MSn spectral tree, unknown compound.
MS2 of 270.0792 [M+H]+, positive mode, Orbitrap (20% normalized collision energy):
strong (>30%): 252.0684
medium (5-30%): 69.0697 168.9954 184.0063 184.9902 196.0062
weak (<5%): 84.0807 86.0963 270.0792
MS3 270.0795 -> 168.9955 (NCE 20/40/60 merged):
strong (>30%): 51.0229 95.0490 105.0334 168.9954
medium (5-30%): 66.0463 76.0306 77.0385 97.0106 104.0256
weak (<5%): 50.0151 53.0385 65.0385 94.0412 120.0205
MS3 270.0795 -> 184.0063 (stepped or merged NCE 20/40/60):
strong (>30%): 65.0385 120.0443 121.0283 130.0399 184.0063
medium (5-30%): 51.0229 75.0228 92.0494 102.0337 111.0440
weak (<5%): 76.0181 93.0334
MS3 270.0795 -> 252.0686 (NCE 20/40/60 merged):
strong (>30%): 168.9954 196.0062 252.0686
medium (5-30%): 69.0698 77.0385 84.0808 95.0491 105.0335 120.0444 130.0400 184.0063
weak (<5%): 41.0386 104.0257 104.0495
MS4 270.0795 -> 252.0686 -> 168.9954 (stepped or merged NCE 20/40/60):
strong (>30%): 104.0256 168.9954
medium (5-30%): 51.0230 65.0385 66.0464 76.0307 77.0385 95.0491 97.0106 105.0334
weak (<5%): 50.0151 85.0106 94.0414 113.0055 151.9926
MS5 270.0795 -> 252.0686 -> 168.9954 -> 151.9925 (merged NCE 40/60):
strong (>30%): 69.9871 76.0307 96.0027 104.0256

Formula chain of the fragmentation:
C12H16NO4S+ -(C5H11NO)-> C7H5O3S+
C12H16NO4S+ -(C5H10O)-> C7H6NO3S+
C12H16NO4S+ -(H2O)-> C12H14NO3S+ -(C5H9N)-> C7H5O3S+ -(HO)-> C7H4O2S+
1. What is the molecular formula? C12H15NO4S
2. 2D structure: O=C(O)c1ccccc1S(=O)(=O)N1CCCCC1
3. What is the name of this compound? 2-(piperidin-1-ylsulfonyl)benzoic acid
